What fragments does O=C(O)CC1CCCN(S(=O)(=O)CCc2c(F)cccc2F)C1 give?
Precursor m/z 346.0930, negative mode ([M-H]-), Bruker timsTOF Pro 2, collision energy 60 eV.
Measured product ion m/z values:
> 63.9626; 50 = O2S-
> 64.9712; 34 = HO2S-
> 83.0127; 6 = C4H3O2-
> 83.0145; 3
> 83.0501; 2 = C5H7O-
> 84.0217; 64 = C4H4O2-
> 93.0144; 39 = C6H2F-
> 93.0172; 5
> 95.0306; 6 = C6H4F-
> 95.0501; 3 = C6H7O-
> 113.0196; 9 = C6H3F2-
> 124.0769; 42 = C7H10NO-
> 134.0411; 3
> 135.0249; 3
> 142.0878; 100 = C7H12NO2-
> 148.0554; 3
> 148.0583; 3
Collision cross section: 173.7
